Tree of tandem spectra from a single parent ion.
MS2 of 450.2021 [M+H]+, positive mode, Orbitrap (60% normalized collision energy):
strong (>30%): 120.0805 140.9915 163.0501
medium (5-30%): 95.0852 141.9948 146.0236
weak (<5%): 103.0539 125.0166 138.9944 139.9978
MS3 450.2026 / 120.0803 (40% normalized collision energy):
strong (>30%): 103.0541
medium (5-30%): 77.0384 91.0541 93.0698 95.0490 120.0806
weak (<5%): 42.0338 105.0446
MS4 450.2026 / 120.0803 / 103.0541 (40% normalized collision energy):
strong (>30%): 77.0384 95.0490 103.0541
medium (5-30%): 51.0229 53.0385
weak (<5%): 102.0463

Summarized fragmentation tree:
C25H28N3O5+, minus C17H18N2O5 gives C8H10N+, minus H3N gives C8H7+
So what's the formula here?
C25H27N3O5
Identify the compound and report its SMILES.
O=C(NC(Cc1ccccc1)C(=O)O)C1CCC(Cn2c(=O)[nH]c3ccccc3c2=O)CC1
